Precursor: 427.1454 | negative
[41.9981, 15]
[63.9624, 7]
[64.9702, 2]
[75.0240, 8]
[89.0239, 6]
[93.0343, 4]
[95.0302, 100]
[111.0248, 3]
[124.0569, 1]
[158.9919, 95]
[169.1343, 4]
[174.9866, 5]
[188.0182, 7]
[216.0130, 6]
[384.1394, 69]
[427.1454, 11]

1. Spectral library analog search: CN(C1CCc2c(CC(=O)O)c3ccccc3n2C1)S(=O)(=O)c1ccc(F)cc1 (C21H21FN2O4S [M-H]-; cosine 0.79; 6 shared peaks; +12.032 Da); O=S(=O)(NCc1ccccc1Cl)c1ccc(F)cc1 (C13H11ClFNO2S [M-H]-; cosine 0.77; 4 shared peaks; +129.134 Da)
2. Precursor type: [M-H]-
3. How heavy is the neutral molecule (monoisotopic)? 428.1530
4. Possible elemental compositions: C18H25FN4O5S (-0.7 ppm), C21H30ClO5P (+1.7 ppm), C12H28Cl2F2N6O4 (+2.2 ppm), C17H23F2N6O3P (-2.5 ppm); 101 CHNOPSFCl formulas within 5 ppm
5. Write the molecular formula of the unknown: C18H25FN4O5S
6. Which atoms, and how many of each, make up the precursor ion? C18H24FN4O5S-
7. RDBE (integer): 8
8. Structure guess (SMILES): C1(C(=O)NCC2CCCN(C(N)=O)C2)CC(O)CN1S(=O)(=O)c1ccc(F)cc1
9. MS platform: Orbitrap ID-X, MSn scans merged into one pseudo-MS2
10. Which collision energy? NCE 15/20/40/60 merged
